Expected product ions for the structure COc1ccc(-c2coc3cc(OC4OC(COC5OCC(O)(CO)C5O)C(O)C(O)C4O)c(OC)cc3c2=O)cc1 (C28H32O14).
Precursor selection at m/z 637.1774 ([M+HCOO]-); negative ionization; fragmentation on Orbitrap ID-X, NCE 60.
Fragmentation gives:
(282.0518,100%), (254.0572,21%), (239.0340,13%), (297.0752,10%), (267.0285,8%)
